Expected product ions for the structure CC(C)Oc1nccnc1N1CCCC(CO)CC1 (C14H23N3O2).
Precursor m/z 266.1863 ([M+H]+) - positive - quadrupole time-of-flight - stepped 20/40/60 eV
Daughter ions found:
Intense (> 30 %): 124.0508 [C5H6N3O+] / 224.1398 [C11H18N3O2+] / 266.1868 [C14H24N3O2+]
Moderate (5–30 %): 69.0442 [C3H5N2+] / 94.0400 [C4H4N3+] / 95.0857 [C7H11+] / 97.0396 [C4H5N2O+] / 112.0506 / 138.0665 [C6H8N3O+] / 206.1290 [C11H16N3O+]
Faint (≤ 5 %): 67.0538 [C5H7+] / 79.0289 [C4H3N2+] / 150.0664 [C7H8N3O+]
